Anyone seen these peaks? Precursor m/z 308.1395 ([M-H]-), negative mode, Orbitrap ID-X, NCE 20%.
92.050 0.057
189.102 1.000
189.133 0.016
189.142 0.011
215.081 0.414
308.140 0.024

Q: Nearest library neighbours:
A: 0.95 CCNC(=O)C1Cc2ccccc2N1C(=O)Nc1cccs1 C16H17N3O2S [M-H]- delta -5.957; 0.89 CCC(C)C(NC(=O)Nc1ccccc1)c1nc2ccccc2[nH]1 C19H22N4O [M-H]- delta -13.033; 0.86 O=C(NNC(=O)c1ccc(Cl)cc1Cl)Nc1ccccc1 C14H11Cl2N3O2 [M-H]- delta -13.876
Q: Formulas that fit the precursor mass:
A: C13H19F4N3O (+1.1 ppm), C18H19N3O2 (-3.1 ppm), C11H24FN5S2 (+3.4 ppm), C16H18F3N3 (+4.8 ppm); 14 CHNOPSFCl formulas within 5 ppm
Q: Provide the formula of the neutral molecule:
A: C18H19N3O2
Q: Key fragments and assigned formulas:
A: 215.081 C12H11N2O2-; 189.102 C11H13N2O-; 92.050 C6H6N-
Q: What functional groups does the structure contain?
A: amide, urea, benzene ring
Q: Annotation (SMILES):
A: Cc1c(NC(=O)Nc2ccccc2)cccc1NC(=O)C1CC1
